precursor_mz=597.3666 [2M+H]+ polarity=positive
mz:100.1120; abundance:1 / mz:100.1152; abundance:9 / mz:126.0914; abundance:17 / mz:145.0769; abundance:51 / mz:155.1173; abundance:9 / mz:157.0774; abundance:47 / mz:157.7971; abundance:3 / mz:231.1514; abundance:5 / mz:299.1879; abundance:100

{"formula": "C17H22N4O", "smiles": "CCC1CCN(C(=O)NCc2ccc(-n3cccn3)cc2)C1", "instrument": "Bruker timsTOF Pro 2", "collision_energy": "40 eV", "ccs": "240.0"}
